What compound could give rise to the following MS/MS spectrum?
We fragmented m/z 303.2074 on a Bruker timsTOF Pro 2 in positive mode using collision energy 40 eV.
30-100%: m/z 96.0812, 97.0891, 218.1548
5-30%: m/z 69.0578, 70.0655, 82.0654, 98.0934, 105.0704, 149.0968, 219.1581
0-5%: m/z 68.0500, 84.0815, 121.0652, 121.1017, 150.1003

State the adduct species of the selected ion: [M+H]+
Any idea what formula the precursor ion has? C18H27N2O2+
Fragment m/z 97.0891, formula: C6H11N+
Fingerprint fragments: 70.0655 = pyrrolinium (proline/pyrrolidine immonium)
Which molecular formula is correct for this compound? C18H26N2O2
What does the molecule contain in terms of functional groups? amide; tertiary amine; benzene ring; pyrrolidine
Best-matching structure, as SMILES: Cc1cccc(C)c1OCCN1CCCC1C(=O)NC1CC1
